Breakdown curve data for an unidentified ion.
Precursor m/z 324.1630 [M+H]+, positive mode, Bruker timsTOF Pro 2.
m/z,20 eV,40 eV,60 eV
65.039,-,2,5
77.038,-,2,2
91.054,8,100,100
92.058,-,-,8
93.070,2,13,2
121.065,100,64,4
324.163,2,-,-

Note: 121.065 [C8H9O+] is the top peak at low CE, replaced by 91.054 [C7H7+] once the energy is high.
fragments: 121.065 C8H9O+; 93.070 C7H9+; 91.054 C7H7+
formula: C17H25NO3S
smiles: COc1ccccc1CN(CC1CCCO1)C(=O)C(C)SC
